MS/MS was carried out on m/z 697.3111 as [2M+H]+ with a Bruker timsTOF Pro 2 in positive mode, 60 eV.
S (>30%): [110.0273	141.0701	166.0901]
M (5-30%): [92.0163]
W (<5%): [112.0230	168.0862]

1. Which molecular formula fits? C18H24N2O3S
2. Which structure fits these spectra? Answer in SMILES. CC(C)(C)S(=O)(=O)CCNC(=O)NCc1ccc2ccccc2c1
3. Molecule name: 3-[2-(2-methylpropane-2-sulfonyl)ethyl]-1-[(naphthalen-2-yl)methyl]urea
